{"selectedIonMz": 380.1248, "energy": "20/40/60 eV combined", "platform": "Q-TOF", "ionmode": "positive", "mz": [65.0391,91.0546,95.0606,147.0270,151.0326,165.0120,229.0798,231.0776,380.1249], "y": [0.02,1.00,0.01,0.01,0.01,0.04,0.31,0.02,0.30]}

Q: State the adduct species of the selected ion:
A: [M+H]+
Q: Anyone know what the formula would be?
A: C18H19F2N3O2S
Q: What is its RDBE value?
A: 10
Q: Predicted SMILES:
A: Cc1nn(Cc2ccccc2)c2sc(C(=O)NCCC(O)C(F)F)cc12
